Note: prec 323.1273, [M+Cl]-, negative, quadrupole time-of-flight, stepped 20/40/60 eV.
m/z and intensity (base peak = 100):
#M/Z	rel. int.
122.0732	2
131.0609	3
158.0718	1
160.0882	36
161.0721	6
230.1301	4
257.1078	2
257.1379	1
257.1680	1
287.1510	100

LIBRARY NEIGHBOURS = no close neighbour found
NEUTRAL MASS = 288.1586
FORMULA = C15H20N4O2
GROUPS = amide, secondary amine, benzene ring, morpholine, imidazole
SMILES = C1(C)OCCNC1C(=O)NCc1nc2cc(C)ccc2[nH]1
